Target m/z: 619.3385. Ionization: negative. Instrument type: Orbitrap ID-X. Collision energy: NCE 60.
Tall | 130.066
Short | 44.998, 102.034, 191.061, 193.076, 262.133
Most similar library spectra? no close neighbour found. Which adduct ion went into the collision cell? [M+HCOO]-. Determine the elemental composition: C36H42N6O. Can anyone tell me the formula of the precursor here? C37H43N6O3-. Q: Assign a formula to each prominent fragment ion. 130.066 C9H8N-. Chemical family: Benzene and substituted derivatives / Biphenyls and derivatives. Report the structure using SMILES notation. Cc1cn(CCN2CCN(c3ccccc3-c3cc(C#N)cc(C(=O)NCCCN4CCCC4)c3)CC2)c2ccccc12.
